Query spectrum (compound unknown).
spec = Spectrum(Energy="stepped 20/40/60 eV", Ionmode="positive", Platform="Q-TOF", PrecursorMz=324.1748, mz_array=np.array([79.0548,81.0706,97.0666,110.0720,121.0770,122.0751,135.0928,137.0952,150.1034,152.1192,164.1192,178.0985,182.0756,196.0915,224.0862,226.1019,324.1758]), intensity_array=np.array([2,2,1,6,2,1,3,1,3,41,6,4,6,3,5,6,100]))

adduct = [M+H]+
formula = C16H25N3O2S
groups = amide; thioether; pyrazole
smiles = Cn1nc2c(c1NC(=O)CSCC1CCCCO1)CCCC2
